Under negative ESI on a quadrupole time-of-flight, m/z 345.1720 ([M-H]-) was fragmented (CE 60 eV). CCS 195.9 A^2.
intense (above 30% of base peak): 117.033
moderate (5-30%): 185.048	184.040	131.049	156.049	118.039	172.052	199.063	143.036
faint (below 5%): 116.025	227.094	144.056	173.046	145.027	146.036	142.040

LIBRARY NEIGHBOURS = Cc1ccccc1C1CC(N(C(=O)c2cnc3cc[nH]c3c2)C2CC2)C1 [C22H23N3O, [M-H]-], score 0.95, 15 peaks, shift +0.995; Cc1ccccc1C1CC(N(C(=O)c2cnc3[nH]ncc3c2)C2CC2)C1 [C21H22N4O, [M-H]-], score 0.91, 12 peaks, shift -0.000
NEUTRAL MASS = 346.1794
FORMULA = C21H22N4O
PRECURSOR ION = C21H21N4O-
GROUPS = amide; benzene ring; pyridine; pyrazole
SMILES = C1C(c2ccccc2C)CC1N(C(=O)c1cnc2cn[nH]c2c1)C1CC1
